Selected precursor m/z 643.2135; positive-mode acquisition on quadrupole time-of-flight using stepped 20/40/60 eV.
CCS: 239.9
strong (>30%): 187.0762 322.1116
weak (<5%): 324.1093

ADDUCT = [2M+H]+
FORMULA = C16H19NO4S
PRECURSOR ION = C32H39N2O8S2+
RDBE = 8
SMILES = Cc1ccc(C)c2c(C)c(C(=O)N3CC(S(C)(=O)=O)C3)oc12
